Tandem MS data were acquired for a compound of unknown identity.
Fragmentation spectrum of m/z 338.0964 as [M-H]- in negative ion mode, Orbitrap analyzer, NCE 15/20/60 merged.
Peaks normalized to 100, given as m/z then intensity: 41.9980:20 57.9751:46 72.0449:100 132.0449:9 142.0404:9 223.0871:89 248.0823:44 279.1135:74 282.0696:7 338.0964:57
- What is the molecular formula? C18H17N3O2S
- Functional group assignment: amide; aniline nitrogen; benzene ring
- Molecular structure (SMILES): CCC(=O)NC(=S)Nc1ccc(-c2nc3cc(C)ccc3o2)cc1
- Molecule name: N-[4-(5-methyl-1,3-benzoxazol-2-yl)phenyl]-N'-propionylthiourea
